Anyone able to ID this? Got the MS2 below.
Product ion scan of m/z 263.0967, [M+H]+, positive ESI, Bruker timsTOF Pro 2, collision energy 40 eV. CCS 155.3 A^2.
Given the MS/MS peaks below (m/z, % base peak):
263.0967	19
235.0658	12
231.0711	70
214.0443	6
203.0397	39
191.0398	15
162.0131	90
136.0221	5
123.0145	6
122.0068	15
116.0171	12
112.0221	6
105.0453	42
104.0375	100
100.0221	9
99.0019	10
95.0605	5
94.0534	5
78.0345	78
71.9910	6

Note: [M+H]+ assumed; M = 263.0967 - 1.0073 = 262.0894 Da.
10 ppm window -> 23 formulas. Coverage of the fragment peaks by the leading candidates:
C12H14N4OS +2.3 ppm, 100%
C10H16FN2O3P +4.5 ppm, 87%
C9H12F2N4O3 +6.4 ppm, 86%
The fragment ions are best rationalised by C12H14N4OS (delta +2.3 ppm, RDBE 8).
So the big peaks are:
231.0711 C11H11N4S+, loss of methanol (CH4O)
203.0397 C9H7N4S+, loss of C3H8O
191.0398 C8H7N4S+, loss of C4H8O
162.0131 C7H4N3S+, loss of C5H11NO
78.0345 C5H4N+, loss of C7H11N3OS
What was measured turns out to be COC1CCN(c2nnc(-c3ccccn3)s2)C1, i.e. C12H14N4OS.
No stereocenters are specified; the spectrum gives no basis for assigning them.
